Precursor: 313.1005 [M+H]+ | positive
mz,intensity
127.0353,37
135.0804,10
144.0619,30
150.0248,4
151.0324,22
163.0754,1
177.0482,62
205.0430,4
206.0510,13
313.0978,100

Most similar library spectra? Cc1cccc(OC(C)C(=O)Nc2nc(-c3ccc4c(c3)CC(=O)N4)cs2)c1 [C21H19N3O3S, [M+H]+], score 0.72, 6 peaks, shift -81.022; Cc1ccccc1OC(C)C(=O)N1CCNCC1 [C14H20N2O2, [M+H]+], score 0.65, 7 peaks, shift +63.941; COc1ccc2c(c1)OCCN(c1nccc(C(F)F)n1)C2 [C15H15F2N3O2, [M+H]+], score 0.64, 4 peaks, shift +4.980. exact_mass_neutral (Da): 312.0932. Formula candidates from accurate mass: C17H16N2O2S (-0.1 ppm), C25H12 (-2.2 ppm), C12H16F4N2OS (+4.1 ppm), C12H11F3N6O (-4.6 ppm); 28 CHNOPSFCl formulas within 5 ppm. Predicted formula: C17H16N2O2S. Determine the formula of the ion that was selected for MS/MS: C17H17N2O2S+. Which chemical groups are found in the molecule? amide, benzene ring, thiazole. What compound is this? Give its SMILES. Cc1ccccc1OC(C)C(=O)Nc1nc2ccccc2s1. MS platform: Orbitrap ID-X. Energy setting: 20% (normalized).
